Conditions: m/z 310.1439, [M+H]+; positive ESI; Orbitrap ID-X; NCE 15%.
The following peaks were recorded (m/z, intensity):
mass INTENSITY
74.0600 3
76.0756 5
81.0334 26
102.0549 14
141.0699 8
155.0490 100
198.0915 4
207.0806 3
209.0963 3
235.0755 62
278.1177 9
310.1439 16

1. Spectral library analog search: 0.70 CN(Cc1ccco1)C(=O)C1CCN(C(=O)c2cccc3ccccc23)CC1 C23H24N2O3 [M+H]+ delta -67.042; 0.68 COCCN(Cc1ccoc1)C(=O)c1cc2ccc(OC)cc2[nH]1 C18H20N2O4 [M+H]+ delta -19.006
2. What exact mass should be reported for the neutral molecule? 309.1365
3. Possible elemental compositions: C19H19NO3 (+0.4 ppm), C12H25ClN3O2P (-2.2 ppm), C16H20FNO4 (-3.3 ppm), C14H28ClNS2 (+4.7 ppm); 17 CHNOPSFCl formulas within 5 ppm
4. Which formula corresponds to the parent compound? C19H19NO3
5. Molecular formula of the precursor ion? C19H20NO3+
6. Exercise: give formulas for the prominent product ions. 235.0755 C16H11O2+; 155.0490 C11H7O+; 81.0334 C5H5O+
7. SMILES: COCCN(Cc1ccoc1)C(=O)c1cccc2ccccc12
